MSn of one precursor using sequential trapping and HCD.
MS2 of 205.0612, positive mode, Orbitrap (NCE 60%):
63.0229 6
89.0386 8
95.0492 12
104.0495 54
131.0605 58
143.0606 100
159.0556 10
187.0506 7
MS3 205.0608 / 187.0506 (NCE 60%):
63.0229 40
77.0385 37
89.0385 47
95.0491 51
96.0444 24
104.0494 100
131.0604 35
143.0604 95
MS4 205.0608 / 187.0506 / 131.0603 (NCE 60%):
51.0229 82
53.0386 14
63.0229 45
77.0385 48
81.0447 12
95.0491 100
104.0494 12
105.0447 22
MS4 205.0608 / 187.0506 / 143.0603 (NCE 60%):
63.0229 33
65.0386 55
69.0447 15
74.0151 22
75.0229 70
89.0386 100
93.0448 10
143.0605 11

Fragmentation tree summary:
C10H9N2O3+, minus H2O gives C10H7N2O2+, minus C2O2 gives C8H7N2+
C10H9N2O3+, minus H2O gives C10H7N2O2+, minus CO2 gives C9H7N2+
Adduct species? [M+H]+. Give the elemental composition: C10H8N2O3. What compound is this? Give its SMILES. O=C(O)c1cc(-n2ccnc2)ccc1O.
